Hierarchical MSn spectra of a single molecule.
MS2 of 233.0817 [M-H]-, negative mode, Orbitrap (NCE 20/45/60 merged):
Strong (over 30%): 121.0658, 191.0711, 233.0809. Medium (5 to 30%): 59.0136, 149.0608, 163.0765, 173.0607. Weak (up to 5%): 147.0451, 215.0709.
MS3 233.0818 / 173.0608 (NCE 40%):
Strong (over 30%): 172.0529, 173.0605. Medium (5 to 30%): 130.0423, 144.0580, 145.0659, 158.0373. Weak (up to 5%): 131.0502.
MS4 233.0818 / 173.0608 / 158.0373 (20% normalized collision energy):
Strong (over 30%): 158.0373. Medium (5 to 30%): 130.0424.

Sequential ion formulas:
C13H13O4-, minus C2H4O2 gives C11H9O2-, minus CH3 gives C10H6O2-
- Give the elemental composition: C13H14O4
- Compound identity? GTRI-02
- Deduced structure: CC(=O)c1c(O)cc2c(c1C)C(=O)CC(O)C2
- Which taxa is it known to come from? Streptomyces coelicolor, Streptomyces albidoflavus, Streptomyces violaceoruber
